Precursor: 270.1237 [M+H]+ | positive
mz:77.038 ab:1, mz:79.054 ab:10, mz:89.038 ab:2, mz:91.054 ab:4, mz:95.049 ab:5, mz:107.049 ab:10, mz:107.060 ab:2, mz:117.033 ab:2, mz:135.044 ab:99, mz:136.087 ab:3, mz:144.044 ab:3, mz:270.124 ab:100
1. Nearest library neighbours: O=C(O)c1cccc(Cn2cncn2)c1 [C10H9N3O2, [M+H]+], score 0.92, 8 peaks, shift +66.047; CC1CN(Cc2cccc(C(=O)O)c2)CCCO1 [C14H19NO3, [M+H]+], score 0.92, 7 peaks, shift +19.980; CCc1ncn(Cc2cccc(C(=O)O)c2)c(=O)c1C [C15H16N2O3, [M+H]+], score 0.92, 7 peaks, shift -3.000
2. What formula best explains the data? C15H15N3O2
3. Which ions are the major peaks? 135.044 C8H7O2+, 107.049 C7H7O+, 95.049 C6H7O+, 91.054 C7H7+, 79.054 C6H7+
4. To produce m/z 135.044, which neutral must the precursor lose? C7H9N3
5. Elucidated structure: O=C(O)c1cccc(CNc2ncnc3c2CCC3)c1
6. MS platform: Orbitrap ID-X
7. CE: NCE 20/45/60 merged
